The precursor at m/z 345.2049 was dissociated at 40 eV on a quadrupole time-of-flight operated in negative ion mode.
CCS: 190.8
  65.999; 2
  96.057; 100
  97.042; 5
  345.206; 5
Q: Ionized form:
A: [M-H]-
Q: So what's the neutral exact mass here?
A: 346.2117
Q: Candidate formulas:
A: C17H26N6O2 (+1.3 ppm), C22H31FS (-2.5 ppm), C15H25F3N6 (+8.4 ppm), C17H31FN2O2S (+9.1 ppm), C14H27F5N4 (-9.9 ppm); 28 CHNOPSFCl formulas within 10 ppm
Q: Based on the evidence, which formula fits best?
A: C17H26N6O2
Q: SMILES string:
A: c1c(C)noc1NC(=O)C(C)N1CCCC(Cn2nc(C)nc2C)C1
